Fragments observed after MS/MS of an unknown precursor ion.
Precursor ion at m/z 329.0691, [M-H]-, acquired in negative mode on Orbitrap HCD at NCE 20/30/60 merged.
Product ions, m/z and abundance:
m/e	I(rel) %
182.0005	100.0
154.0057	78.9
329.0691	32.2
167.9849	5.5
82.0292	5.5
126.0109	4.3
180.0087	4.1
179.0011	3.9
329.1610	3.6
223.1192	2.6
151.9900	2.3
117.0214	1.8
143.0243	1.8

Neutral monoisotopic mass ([M-H]-): 329.0691 + 1.0073 = 330.0764 Da
Entry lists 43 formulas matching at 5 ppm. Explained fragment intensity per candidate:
C12H16Cl2N6O +0.3 ppm, 99%
C11H10N10OS +1.2 ppm, 99%
C17H15ClN2O3 -2.3 ppm, 99%
While C17H15ClN2O3 and C12H16Cl2N6O explain an equal share of the peaks, the assignment goes to C17H15ClN2O3 (-2.3 ppm, RDBE 11).
Peak-by-peak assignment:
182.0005 C8H5ClNO2-, loss of C9H9NO
167.9849 C7H3ClNO2-, loss of C10H11NO
154.0057 C7H5ClNO-, loss of C10H9NO2
126.0109 C6H5ClN-, loss of C11H9NO3
82.0292 C4H4NO-, loss of C13H10ClNO2
Rough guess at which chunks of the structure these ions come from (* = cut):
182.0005 *Cn1c(=O)oc2ccc(Cl)cc21
167.9849 *n1c(=O)oc2ccc(Cl)cc21
82.0292 *CC(=O)NC(*)C
Assigned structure CC(NC(=O)Cn1c(=O)oc2ccc(Cl)cc21)c1ccccc1; molecular formula C17H15ClN2O3.
